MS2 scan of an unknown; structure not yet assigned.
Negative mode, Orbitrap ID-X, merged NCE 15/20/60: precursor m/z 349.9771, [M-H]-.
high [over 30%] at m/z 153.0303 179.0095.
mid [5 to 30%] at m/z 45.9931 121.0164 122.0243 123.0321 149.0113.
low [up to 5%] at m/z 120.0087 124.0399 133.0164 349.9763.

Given [M-H]-, one obtains M = 349.9771 + 1.0073 = 350.9844 Da.
Elemental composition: C13H10BrN3O4, -3.1 ppm, RDBE 10.
The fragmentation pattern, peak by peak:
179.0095 C7H3N2O4-, loss of C6H6BrN
153.0303 C6H5N2O3-, loss of C7H4BrNO
149.0113 C7H3NO3-, loss of C6H6BrN2O
124.0399 C6H6NO2-, loss of C7H3BrN2O2
123.0321 C6H5NO2-, loss of C7H4BrN2O2
122.0243 C6H4NO2-, loss of C7H5BrN2O2
121.0164 C6H3NO2-, loss of C7H6BrN2O2
45.9931 NO2-, loss of C13H9BrN2O2
Cleaved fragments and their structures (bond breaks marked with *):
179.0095 *C(=O)Nc1ccc([N+](=O)[O-])cc1O
153.0303 *Nc1ccc([N+](=O)[O-])cc1O
124.0399 *c1ccc([N+](*)=O)cc1O
123.0321 *c1ccc([N+](*)=O)cc1O
Pretty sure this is O=C(Nc1ccc([N+](=O)[O-])cc1O)Nc1ccccc1Br - formula checks out as C13H10BrN3O4.
